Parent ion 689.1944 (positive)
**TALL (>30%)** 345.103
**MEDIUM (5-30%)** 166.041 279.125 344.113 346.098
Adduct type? [2M+H]+
State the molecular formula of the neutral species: C16H16N4O3S
Top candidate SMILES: c1(C)ccc(C)cc1S(=O)(=O)Nc1cccc(-n2cn[nH]c2=O)c1
MS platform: Bruker timsTOF Pro 2
CE: 40 eV
CCS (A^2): 249.0
